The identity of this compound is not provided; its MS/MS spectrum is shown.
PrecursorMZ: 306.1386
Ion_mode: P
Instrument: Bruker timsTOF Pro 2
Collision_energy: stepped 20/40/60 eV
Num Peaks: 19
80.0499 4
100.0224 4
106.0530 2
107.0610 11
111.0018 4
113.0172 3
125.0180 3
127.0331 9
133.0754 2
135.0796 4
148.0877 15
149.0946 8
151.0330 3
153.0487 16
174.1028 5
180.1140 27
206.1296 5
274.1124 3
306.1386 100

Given [M+H]+, one obtains M = 306.1386 - 1.0073 = 305.1313 Da.
Accurate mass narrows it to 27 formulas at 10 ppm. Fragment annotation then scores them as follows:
C14H19N5OS +1.0 ppm, 98%
C11H20FN5O2S -2.8 ppm, 96%
C12H21FN3O3P +2.8 ppm, 89%
C12H24N3O2PS -4.5 ppm, 92%
Final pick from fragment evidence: C14H19N5OS, at +1.0 ppm, RDBE 8.
My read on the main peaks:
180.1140 C9H14N3O+, loss of C5H6N2S
153.0487 C7H9N2S+, loss of C7H11N3O
148.0877 C8H10N3+, loss of C6H10N2OS
127.0331 C5H7N2S+, loss of C9H13N3O
107.0610 C6H7N2+, loss of C8H13N3OS
Structural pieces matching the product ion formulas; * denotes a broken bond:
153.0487 *CCN(CC*)c1nccs1
107.0610 *Cc1nc(*)cc(C)n1
Formula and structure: C14H19N5OS; C(OC)c1nc(C)cc(N2CCN(c3nccs3)CC2)n1
